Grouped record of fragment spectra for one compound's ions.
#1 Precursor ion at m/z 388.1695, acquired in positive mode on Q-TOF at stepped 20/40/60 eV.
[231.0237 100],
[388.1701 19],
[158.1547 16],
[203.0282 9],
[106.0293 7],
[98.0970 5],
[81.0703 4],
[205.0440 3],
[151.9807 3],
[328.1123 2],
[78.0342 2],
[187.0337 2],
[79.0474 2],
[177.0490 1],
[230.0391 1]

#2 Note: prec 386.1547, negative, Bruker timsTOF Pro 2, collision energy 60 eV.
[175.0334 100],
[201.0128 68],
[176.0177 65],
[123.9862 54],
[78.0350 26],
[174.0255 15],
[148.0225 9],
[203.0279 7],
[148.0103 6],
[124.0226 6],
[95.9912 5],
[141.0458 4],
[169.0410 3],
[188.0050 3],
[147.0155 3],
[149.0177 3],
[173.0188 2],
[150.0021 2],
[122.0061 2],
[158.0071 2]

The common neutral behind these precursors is 387.1622 from 388.1695 as [M+H]+; 387.1620 from 386.1547 as [M-H]-.
1. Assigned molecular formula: C20H25N3O3S
2. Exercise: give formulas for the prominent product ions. from the [M+H]+ precursor, 203.0282 C10H7N2OS+; 158.1547 C9H20NO+; 106.0293 C6H4NO+; 98.0970 C6H12N+; 81.0703 C6H9+
3. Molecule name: N-(2-{[4-(propan-2-yloxy)cyclohexyl]carbamoyl}thiophen-3-yl)pyridine-4-carboxamide
4. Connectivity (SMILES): CC(C)OC1CCC(NC(=O)c2sccc2NC(=O)c2ccncc2)CC1
